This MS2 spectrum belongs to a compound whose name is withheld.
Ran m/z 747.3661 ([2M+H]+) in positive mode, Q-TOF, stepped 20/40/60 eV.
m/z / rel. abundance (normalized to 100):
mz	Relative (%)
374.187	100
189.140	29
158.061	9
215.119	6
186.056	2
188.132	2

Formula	C23H23N3O2
Smiles	O=C(Cc1cc2ccccc2c(=O)[nH]1)N1CC2CCCCN2c2ccccc21
